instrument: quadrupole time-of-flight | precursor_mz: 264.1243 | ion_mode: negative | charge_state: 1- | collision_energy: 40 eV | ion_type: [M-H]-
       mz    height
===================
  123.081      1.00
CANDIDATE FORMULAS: C14H19NO4 (+0.6 ppm), C11H20FNO5 (-3.7 ppm), C7H16F5N5 (-3.8 ppm), C12H24FNS2 (-7.0 ppm); 13 CHNOPSFCl formulas within 10 ppm
FORMULA: C14H19NO4
FRAGMENTS: 123.081 C8H11O-
SMILES: CCc1cc(C(=O)N2CCC(C(=O)O)C2)oc1CC
